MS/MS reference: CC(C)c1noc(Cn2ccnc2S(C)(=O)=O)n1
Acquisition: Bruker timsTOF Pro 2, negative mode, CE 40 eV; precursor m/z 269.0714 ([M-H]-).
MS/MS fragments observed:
(95.027, 5) / (129.984, 27) C3H2N2O2S-
(145.008, 100) C4H5N2O2S-
